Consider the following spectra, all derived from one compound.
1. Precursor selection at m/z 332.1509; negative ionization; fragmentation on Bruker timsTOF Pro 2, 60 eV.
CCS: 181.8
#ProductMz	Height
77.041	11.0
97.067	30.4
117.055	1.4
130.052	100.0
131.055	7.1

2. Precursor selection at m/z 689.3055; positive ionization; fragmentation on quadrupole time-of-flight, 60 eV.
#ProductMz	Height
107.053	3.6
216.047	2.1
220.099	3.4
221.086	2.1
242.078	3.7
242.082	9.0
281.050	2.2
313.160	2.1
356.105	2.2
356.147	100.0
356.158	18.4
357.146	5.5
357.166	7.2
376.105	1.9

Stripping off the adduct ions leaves 333.1582 from 332.1509 as [M-H]-; 333.1581 from 689.3055 as [2M+Na]+.
Formula	C18H23NO5
Fragments	from the [2M+Na]+ precursor, 356.147 C18H23NNaO5+, 242.082 C14H12NO3+, 242.078 C12H13NNaO3+
Smiles	O=C(O)C1CN(C(=O)C(OC2CCCC2)c2ccccc2)CCO1
